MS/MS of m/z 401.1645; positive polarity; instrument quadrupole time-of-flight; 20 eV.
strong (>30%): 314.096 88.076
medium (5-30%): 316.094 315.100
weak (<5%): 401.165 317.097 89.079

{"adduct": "[M+H]+", "candidate_formulas": "C20H24N4O3S (+0.8 ppm), C15H31Cl2N4O2P (+2.6 ppm), C17H34ClO4PS (-7.9 ppm); 130 CHNOPSFCl formulas within 10 ppm", "formula": "C20H24N4O3S", "precursor_ion": "C20H25N4O3S+", "neutral_losses": "C4H9NO (morpholine) to 314.096", "smiles": "CC1(C)CCc2c(sc(NC(=O)c3cnccn3)c2C(=O)N2CCOCC2)C1", "name": "N-[6,6-dimethyl-3-(morpholine-4-carbonyl)-4,5,6,7-tetrahydro-1-benzothiophen-2-yl]pyrazine-2-carboxamide"}
